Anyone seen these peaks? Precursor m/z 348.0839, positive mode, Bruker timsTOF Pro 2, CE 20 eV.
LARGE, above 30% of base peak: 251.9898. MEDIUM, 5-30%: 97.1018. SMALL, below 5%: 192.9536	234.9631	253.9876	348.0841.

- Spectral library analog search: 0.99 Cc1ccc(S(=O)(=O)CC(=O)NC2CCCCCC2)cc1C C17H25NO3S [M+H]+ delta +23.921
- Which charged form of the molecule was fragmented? [M+H]+
- exact_mass_neutral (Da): 347.0758
- Possible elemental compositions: C15H19ClFNO3S (+2.3 ppm), C13H16ClF2N5S (-4.8 ppm), C18H18ClNO2S (+5.6 ppm), C10H11F2N7O5 (-6.8 ppm), C16H14FN3O3S (+7.6 ppm); 96 CHNOPSFCl formulas within 10 ppm
- So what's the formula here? C15H19ClFNO3S
- What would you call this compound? 2-(3-chloro-4-fluorobenzenesulfonyl)-N-cycloheptylacetamide
- SMILES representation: O=C(CS(=O)(=O)c1ccc(F)c(Cl)c1)NC1CCCCCC1
